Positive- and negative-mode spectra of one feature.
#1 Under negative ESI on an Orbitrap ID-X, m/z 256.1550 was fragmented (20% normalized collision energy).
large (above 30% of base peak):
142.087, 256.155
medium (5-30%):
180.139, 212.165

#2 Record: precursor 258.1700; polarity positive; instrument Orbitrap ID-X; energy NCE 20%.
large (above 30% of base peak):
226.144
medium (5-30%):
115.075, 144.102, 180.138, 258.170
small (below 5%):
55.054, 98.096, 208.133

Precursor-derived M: 257.1623 from 256.1550 as [M-H]-; 257.1627 from 258.1700 as [M+H]+.
Formula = C13H23NO4
Fragments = from the [M-H]- precursor, 212.165 C12H22NO2-; 180.139 C11H18NO-; 142.087 C7H12NO2-
Smiles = COC(C)CCC(=O)N1CCCC(C)(C(=O)O)C1
